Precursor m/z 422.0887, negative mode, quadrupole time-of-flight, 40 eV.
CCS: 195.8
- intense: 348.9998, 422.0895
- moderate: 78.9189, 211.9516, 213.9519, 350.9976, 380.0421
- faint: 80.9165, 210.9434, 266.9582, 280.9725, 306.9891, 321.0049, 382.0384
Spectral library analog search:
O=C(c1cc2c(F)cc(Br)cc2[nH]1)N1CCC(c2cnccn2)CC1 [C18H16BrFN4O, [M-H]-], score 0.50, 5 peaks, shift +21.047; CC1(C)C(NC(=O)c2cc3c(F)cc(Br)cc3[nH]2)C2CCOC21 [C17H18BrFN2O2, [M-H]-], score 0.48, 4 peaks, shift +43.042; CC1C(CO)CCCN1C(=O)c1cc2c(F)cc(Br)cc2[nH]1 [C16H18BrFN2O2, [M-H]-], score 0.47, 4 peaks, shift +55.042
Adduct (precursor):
[M-H]-
Top-ranked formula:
C19H23BrFN3O2
For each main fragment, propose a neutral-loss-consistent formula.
380.0421 C16H16BrFN3O2-; 348.9998 C15H11BrFN2O2-; 211.9516 C8H4BrFN-
Diagnostic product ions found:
78.9189 = bromide
Report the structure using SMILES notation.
CC(C)N(C)C(=O)C1CCN(C(=O)c2cc3c(F)cc(Br)cc3[nH]2)CC1
